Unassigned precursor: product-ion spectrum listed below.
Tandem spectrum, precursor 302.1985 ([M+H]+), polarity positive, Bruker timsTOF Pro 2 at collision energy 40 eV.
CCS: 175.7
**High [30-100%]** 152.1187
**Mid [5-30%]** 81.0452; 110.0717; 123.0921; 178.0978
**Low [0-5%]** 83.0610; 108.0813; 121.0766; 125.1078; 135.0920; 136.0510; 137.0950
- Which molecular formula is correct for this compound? C16H23N5O
- Give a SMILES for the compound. n1(C)nc2c(c1NC(=O)Cc1ccn(C(C)C)n1)CCCC2
